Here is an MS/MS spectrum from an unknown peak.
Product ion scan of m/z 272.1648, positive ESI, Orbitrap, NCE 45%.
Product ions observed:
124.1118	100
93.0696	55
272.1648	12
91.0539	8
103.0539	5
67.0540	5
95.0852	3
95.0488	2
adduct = [M+H]+
neutral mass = 271.1572
precursor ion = C17H22NO2+
fragments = 124.1118 C8H14N+; 103.0539 C8H7+; 93.0696 C7H9+; 91.0539 C7H7+; 67.0540 C5H7+
formula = C17H21NO2
rdbe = 8
class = Alkaloids and derivatives / Tropane alkaloids
np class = Alkaloids > Ornithine alkaloids
groups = ester, tertiary amine, benzene ring, piperidine, pyrrolidine
name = Atropamine (Apoatropin)
smiles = C=C(C(=O)OC1CC2CCC(C1)N2C)c1ccccc1
